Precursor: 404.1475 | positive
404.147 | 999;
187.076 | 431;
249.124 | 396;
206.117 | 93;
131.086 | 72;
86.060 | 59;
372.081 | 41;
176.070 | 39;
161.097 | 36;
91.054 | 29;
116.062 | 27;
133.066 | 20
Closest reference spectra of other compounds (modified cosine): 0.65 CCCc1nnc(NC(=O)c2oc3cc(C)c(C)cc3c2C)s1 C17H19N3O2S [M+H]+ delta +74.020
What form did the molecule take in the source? [M+Na]+
Which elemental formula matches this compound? C22H23NO5
Structural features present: carboxylic acid; amide; benzene ring; furan
Structure, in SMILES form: c1(C)ccc(C)c2c(C)c(C(=O)NCCc3ccc(OCC(=O)O)cc3)oc12
Which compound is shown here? 2-(4-{2-[(3,4,7-trimethyl-1-benzofuran-2-yl)formamido]ethyl}phenoxy)acetic acid
Which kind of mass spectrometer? Bruker timsTOF Pro 2
Collision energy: 20/40/60 eV combined
CCS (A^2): 193.3
